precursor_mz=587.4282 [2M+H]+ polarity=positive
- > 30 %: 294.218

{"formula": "C16H27N3O2", "precursor_ion": "C32H55N6O4+", "instrument": "Bruker timsTOF Pro 2", "collision_energy": "20 eV", "ccs": "254.7"}
